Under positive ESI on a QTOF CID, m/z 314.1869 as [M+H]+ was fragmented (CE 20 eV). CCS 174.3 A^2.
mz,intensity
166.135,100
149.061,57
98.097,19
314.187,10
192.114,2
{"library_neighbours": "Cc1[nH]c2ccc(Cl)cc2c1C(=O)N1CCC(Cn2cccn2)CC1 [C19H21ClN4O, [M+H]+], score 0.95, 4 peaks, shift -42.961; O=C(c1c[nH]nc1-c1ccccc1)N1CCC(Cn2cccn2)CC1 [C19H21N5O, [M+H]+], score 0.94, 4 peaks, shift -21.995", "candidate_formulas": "C12H29Cl2N5 (-1.2 ppm), C18H23N3O2 (+1.9 ppm), C11H20FN9O (+6.8 ppm); 26 CHNOPSFCl formulas within 10 ppm", "formula": "C18H23N3O2", "precursor_ion": "C18H24N3O2+", "fragments": "166.135 C9H16N3+; 149.061 C9H9O2+; 98.097 C6H12N+", "smiles": "CCc1ccc(C(=O)N2CCC(Cn3cccn3)CC2)c(O)c1"}
